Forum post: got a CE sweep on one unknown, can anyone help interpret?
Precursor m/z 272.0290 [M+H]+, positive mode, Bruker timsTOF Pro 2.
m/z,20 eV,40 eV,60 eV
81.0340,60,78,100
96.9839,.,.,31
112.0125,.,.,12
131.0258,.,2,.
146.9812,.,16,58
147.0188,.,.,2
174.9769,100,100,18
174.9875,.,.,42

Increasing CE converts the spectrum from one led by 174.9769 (C7H2ClF2O+) to one led by 81.0340 (C5H5O+).
Chemical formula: C12H8ClF2NO2. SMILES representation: O=C(NCc1ccco1)c1cc(F)c(F)cc1Cl. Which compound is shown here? 2-chloro-4,5-difluoro-N-[(furan-2-yl)methyl]benzamide.
